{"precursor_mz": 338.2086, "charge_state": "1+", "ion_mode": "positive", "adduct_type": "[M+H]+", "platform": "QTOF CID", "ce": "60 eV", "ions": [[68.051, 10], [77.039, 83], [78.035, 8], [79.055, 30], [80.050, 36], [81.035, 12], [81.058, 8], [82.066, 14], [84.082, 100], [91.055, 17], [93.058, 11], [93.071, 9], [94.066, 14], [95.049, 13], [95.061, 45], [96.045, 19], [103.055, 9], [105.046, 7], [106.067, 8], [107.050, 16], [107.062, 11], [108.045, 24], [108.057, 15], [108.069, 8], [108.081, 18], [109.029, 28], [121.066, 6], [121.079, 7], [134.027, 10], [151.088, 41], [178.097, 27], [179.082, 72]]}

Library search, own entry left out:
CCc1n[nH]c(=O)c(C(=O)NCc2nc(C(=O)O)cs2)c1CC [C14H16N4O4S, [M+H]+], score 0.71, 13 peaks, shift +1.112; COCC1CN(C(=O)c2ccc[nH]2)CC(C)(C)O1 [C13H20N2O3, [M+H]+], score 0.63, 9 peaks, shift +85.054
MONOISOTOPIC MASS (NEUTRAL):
337.2002
Formula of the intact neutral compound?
C17H27N3O4
Functional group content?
amide, methoxy, morpholine
Identity:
5,6-diethyl-4-[6-(methoxymethyl)-2,2-dimethylmorpholine-4-carbonyl]-2,3-dihydropyridazin-3-one
Compound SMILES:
CCc1n[nH]c(=O)c(C(=O)N2CC(COC)OC(C)(C)C2)c1CC
